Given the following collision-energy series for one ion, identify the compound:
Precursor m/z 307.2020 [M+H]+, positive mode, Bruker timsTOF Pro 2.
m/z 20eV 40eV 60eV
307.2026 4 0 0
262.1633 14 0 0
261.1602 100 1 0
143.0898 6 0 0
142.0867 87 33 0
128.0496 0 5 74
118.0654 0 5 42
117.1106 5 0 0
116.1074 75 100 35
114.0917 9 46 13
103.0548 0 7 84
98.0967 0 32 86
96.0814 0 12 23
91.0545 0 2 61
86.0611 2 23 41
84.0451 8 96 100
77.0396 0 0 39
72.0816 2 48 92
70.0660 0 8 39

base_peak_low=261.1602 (C15H21N2O2+); base_peak_high=84.0451 (C4H6NO+)
{"formula": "C17H26N2O3", "name": "N-(2-ethoxy-2-phenylethyl)-2-methyl-1,4-oxazepane-4-carboxamide", "smiles": "CCOC(CNC(=O)N1CCCOC(C)C1)c1ccccc1"}
